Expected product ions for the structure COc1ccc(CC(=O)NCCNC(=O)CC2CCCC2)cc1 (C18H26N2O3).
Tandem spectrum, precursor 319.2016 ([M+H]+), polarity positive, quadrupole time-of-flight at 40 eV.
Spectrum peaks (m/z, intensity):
77.0393 2
83.0859 6
121.0656 68
154.1231 46
191.1186 9
192.1025 100
